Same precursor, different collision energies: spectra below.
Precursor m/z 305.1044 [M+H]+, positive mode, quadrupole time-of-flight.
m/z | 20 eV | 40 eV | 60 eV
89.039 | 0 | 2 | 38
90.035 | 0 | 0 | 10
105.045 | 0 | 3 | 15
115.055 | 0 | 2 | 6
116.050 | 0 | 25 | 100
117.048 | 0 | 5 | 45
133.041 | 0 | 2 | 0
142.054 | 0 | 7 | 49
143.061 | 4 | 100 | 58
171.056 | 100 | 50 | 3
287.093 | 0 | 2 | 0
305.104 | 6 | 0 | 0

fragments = 171.056 C10H7N2O+; 143.061 C9H7N2+; 142.054 C9H6N2+; 105.045 C6H5N2+; 90.035 C6H4N+; 89.039 C7H5+
formula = C17H12N4O2
smiles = N#Cc1ccc(O)c(NC(=O)c2cccc(-n3cccn3)c2)c1
